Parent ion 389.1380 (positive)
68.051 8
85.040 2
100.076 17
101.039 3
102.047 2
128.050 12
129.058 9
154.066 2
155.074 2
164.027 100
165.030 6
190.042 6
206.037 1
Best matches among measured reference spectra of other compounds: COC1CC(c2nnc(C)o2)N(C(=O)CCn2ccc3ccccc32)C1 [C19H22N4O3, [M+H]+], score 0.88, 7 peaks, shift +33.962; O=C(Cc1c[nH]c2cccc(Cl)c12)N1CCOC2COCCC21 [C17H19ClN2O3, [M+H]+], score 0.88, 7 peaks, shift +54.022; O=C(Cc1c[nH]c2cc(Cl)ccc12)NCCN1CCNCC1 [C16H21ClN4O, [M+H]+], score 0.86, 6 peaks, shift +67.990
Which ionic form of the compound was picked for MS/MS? [M+H]+
Enter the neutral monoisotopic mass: 388.1302
Which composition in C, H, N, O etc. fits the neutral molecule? C19H21ClN4O3
Fragmentation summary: 164.027 C9H7ClN+, 128.050 C9H6N+, 100.076 C5H10NO+
What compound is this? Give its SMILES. c12ccn(CCC(=O)N3CC(OC)CC3c3nnc(C)o3)c1ccc(Cl)c2
Instrument: Bruker timsTOF Pro 2
CE: 60 eV
Collision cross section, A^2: 178.9
